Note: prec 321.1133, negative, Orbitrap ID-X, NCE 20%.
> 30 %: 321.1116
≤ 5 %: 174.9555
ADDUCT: [M-H]-
FORMULA: C20H18O4
